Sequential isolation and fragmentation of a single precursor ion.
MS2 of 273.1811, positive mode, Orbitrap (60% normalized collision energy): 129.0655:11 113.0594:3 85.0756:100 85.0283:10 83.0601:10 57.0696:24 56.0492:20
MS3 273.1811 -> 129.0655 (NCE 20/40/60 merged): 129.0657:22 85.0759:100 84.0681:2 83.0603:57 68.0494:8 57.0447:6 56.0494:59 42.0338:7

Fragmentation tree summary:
C13H25N2O4+ -(C8H16O2)-> C5H9N2O2+
adduct: [M+H]+
formula: C13H24N2O4
smiles: CCOC(=O)CC1CN(C(=O)OC(C)(C)C)CCN1
